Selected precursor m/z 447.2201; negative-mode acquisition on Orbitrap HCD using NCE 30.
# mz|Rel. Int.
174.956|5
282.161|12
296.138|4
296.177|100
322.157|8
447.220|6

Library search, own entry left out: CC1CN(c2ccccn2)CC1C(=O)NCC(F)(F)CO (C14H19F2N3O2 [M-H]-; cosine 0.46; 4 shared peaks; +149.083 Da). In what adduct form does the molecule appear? [M-H]-. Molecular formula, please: C26H29FN4O2. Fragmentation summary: 322.157 C19H20N3O2-; 296.177 C18H22N3O-; 282.161 C17H20N3O-. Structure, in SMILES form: CC(C)c1nc2c(c(=O)n1CC(=O)NCc1ccc(F)cc1)CCN(Cc1ccccc1)C2.
